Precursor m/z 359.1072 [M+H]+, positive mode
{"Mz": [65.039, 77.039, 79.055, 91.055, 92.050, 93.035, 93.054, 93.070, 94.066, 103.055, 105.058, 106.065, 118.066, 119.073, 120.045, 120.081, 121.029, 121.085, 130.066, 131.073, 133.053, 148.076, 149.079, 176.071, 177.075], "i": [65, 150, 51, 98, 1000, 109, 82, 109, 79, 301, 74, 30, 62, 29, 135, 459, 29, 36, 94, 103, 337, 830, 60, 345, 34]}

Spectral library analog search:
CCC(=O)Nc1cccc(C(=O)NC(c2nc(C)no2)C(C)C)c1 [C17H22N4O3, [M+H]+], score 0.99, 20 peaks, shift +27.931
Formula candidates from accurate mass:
C18H18N2O4S (+3.3 ppm), C19H19O5P (+8.1 ppm), C10H17F3N6O3S (-10.0 ppm); 118 CHNOPSFCl formulas within 10 ppm
What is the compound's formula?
C18H18N2O4S
Top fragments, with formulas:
176.071 C10H10NO2+; 148.076 C9H10NO+; 133.053 C8H7NO+; 120.081 C8H10N+; 120.045 C7H6NO+; 103.055 C8H7+; 92.050 C6H6N+; 77.039 C6H5+
Loss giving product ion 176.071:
C8H9NO2S
Which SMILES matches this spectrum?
CCC(=O)Nc1cccc(C(=O)NC2CS(=O)(=O)c3ccccc32)c1
Compound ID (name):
N-(1,1-dioxo-2,3-dihydro-1lambda6-benzothiophen-3-yl)-3-propanamidobenzamide
Instrument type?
Bruker timsTOF Pro 2
Energy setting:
60 eV
Collision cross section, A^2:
187.5
